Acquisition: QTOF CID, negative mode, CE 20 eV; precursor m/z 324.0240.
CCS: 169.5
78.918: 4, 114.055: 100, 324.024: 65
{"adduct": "[M-H]-", "neutral_mass": "325.0314", "formula": "C14H16BrNO3", "precursor_ion": "C14H15BrNO3-", "fragments": "114.055 C5H8NO2-, 78.918 Br-", "diagnostic_ions": "78.918 = bromide", "smiles": "O=C(O)C1CCCN1C(=O)CCc1cccc(Br)c1"}
